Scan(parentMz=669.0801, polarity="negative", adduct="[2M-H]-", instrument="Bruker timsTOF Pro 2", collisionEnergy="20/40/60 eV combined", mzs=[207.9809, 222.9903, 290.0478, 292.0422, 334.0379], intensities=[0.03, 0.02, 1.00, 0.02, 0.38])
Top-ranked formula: C13H12F3NO4S. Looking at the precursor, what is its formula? C26H23F6N2O8S2-. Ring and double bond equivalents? 7. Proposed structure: O=C(O)c1ccc(S(=O)(=O)NC2C=CCC2)cc1C(F)(F)F.
